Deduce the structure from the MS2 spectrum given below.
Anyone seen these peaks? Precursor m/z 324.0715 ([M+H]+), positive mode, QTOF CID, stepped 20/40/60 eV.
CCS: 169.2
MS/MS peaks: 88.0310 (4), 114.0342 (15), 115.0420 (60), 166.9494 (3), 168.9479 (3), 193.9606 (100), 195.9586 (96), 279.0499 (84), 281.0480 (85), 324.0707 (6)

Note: [M+H]+ assumed; M = 324.0715 - 1.0073 = 323.0642 Da.
Elemental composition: C14H18BrN3O, +2.8 ppm, RDBE 7.
Fragment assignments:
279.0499 C13H16BrN2+, loss of formamide (or NH3 + CO) (CH3NO)
193.9606 C8H5BrN+, loss of C6H14N2O
115.0420 C8H5N+, loss of C6H14BrN2O
114.0342 C8H4N+, loss of C6H15BrN2O
Bond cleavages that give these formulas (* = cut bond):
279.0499 *C(NCc1ccc(C#N)cc1Br)C(C)CC
193.9606 *Cc1ccc(C#N)cc1Br
115.0420 *Cc1ccc(C#N)cc1*
114.0342 *Cc1ccc(C#N)cc1*
Taken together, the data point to 2-{[(2-bromo-4-cyanophenyl)methyl]amino}-3-methylpentanamide (C14H18BrN3O; NC(=O)C(NCc1ccc(C#N)cc1Br)C(C)CC).
